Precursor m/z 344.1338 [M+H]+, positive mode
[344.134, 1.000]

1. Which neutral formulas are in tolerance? C17H18FN5S (-0.5 ppm), C16H25NO3S2 (-3.1 ppm), C14H19F2N5OS (-3.8 ppm); 31 CHNOPSFCl formulas within 5 ppm
2. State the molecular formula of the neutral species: C17H18FN5S
3. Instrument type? Orbitrap ID-X
4. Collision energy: NCE 20
